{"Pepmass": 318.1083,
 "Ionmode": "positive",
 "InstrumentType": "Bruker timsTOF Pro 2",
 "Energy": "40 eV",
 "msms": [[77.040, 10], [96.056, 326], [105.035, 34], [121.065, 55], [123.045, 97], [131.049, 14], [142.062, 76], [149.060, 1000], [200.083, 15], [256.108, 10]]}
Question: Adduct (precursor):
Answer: [M+H]+
Question: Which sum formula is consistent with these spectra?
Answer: C15H15N3O5
Question: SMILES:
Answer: O=C(O)Cn1ccc(NC(=O)Cc2ccc3c(c2)OCCO3)n1
